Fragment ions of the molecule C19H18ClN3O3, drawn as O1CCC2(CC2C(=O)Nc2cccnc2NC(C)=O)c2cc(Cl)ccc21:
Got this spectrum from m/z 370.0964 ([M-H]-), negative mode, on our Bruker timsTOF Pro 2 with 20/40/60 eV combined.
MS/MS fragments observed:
108.0571 35 <C5H6N3->; 134.0357 4 <C6H4N3O->; 150.0673 23 <C7H8N3O->; 175.0320 3 <C11H8Cl->; 191.0272 3 <C11H8ClO->; 193.0428 58 <C11H10ClO->; 207.0223 2 <C11H8ClO2->; 219.0216 5 <C12H8ClO2->; 310.0756 6 <C17H13ClN3O->; 328.0857 38 <C17H15ClN3O2->; 370.0965 100 <C19H17ClN3O3->
